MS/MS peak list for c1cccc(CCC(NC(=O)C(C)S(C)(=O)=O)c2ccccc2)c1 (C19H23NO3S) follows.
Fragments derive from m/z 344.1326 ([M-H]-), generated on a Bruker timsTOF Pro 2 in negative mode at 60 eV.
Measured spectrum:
[63.9628   199 <O2S->; 73.9838   221 <C2H2OS->; 77.9784   35 <CH2O2S->; 78.9864   1000 <CH3O2S->; 91.9943   787 <C2H4O2S->; 107.0178   361 <C3H7O2S->]
